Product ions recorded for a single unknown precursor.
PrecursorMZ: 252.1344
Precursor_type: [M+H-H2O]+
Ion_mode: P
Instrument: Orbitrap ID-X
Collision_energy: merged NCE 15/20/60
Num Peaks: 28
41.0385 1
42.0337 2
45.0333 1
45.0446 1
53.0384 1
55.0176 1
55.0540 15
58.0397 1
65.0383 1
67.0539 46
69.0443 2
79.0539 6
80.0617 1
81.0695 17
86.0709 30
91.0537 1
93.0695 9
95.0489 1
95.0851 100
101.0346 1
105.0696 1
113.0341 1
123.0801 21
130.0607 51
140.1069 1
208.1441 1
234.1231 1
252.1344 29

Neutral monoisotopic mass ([M+H-H2O]+): 252.1344 + 17.0033 = 269.1377 Da
At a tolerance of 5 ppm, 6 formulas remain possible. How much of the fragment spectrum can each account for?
C12H19N3O4 +0.5 ppm, 100%
C10H21F2N3OS +1.3 ppm, 75%
C7H20ClN7O2 +3.7 ppm, 70%
C9H20FN3O5 -3.8 ppm, 87%
m/z 208.1441: C11H18N3O+ (C12H19N3O4); unassigned (C9H20FN3O5).
Best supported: C12H19N3O4, mass error +0.5 ppm, RDBE 5.
Top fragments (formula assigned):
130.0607 C4H8N3O2+, loss of C8H10O
123.0801 C8H11O+, loss of C4H7N3O2
95.0851 C7H11+, loss of C5H7N3O3
86.0709 C3H8N3+, loss of C9H10O3
81.0695 C6H9+, loss of C6H9N3O3
67.0539 C5H7+, loss of C7H11N3O3
55.0540 C4H7+, loss of C8H11N3O3
Q: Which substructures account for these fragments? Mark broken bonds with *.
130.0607 *NCCc1nc(=O)o[nH]1
123.0801 *C(=O)CC1(*)CCCCC1
95.0851 *CC1(*)CCCCC1
81.0695 *C1(*)CCCCC1
Hit: 2-(1-hydroxycyclohexyl)-N-[2-(5-oxo-2,5-dihydro-1,2,4-oxadiazol-3-yl)ethyl]acetamide, C12H19N3O4, C(=O)(CC1(O)CCCCC1)NCCc1nc(=O)o[nH]1
